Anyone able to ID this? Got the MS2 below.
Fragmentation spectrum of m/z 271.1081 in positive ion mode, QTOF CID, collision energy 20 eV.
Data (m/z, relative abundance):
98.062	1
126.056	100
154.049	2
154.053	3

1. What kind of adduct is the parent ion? [M+H]+
2. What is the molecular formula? C15H14N2O3
3. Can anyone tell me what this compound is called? 2-(2,5-dioxopyrrolidin-1-yl)-N-(3-ethynylphenyl)propanamide
4. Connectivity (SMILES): C#Cc1cccc(NC(=O)C(C)N2C(=O)CCC2=O)c1
